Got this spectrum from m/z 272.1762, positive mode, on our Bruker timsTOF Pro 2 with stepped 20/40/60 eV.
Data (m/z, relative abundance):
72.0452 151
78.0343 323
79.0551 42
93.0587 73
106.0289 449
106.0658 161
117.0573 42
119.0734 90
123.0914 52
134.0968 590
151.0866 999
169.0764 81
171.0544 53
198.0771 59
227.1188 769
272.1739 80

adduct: [M+H]+
neutral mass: 271.1685
precursor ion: C16H22N3O+
fragments: 227.1188 C14H15N2O+, 151.0866 C8H11N2O+, 134.0968 C9H12N+
neutral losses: C2H7N (dimethylamine or ethylamine) to 227.1188
formula: C16H21N3O
rdbe: 8
groups: amide, aniline nitrogen, benzene ring
smiles: C(=O)(c1ccc(CN(CC)c2ccccc2)[nH]1)N(C)C
